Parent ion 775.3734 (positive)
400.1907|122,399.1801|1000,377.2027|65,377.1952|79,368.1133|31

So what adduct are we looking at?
[2M+Na]+
Deduce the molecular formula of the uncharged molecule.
C19H25FN4O3
The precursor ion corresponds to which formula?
C38H50F2N8NaO6+
Instrument:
Bruker timsTOF Pro 2
CE:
20 eV
CCS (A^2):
261.1
